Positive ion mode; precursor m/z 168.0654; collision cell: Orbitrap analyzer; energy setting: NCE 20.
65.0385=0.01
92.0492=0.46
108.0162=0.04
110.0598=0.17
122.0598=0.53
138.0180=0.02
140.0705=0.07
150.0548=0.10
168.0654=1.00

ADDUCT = [M+H]+
NEUTRAL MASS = 167.0582
FORMULA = C8H9NO3
FRAGMENTS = 122.0598 C7H8NO+; 110.0598 C6H8NO+; 92.0492 C6H6N+
RDBE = 5
SMILES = COc1cc(C)cnc1C(=O)O
